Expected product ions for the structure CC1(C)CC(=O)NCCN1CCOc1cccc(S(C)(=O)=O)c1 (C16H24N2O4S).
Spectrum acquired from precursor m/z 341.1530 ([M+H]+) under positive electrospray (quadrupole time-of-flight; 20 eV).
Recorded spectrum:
{"mz": [86.061, 126.092, 256.101, 299.143, 324.128, 341.154], "I": [14, 6, 93, 3, 7, 100]}
